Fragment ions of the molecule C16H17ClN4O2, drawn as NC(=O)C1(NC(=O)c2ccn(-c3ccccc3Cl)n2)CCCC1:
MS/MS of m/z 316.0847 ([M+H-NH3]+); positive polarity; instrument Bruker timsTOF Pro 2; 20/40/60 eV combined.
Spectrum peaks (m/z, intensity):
idx | Peak m/z | abundance (%) | assignment
1 | 114.034 | 4 | 
2 | 115.042 | 6 | 
3 | 141.045 | 4 | C9H5N2+
4 | 142.053 | 31 | C9H6N2+
5 | 150.012 | 4 | 
6 | 205.017 | 100 | C10H6ClN2O+
7 | 288.090 | 30 | C15H15ClN3O+
Collision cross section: 177.3
